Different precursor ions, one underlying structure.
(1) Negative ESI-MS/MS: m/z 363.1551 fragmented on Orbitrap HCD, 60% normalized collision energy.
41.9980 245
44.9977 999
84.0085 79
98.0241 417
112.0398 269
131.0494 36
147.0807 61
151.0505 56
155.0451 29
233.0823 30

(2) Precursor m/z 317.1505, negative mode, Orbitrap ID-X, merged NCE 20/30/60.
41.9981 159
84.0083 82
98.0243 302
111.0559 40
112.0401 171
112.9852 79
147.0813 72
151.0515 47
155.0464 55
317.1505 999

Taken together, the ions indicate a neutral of 318.1569 from 363.1551 as [M+HCOO]-; 318.1578 from 317.1505 as [M-H]-.
Question: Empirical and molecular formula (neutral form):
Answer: C17H22N2O4
Question: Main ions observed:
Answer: from the [M-H]- precursor, 155.0464 C6H7N2O3-; 147.0813 C10H11O-; 112.0401 C5H6NO2-; 98.0243 C4H4NO2-; 41.9981 CNO-
Question: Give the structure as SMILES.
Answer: C(C(=O)NCC(C)(O)CCc1ccccc1)N1C(=O)CCC1=O
